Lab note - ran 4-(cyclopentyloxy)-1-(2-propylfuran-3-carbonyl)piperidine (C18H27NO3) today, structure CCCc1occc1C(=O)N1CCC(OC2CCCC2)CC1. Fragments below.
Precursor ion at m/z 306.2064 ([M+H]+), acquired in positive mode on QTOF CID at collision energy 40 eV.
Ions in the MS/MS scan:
n,m/z,abundance
1,137.061,100
2,109.030,9
3,91.056,8
4,81.071,5
5,109.066,5
6,119.050,4
7,79.056,3
CCS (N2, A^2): 178.2
